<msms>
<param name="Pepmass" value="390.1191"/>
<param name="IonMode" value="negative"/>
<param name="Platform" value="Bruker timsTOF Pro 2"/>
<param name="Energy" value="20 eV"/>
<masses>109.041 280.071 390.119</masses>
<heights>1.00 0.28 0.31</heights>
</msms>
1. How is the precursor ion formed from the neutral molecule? [M-H]-
2. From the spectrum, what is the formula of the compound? C18H16F3N5O2
3. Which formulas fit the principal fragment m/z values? 280.071 C13H9F3N3O-
4. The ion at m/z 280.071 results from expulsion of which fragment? C5H6N2O
5. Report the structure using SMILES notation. Cc1nn(-c2ccc(C(F)(F)F)cn2)c(C)c1CC(=O)Nc1ncccc1O
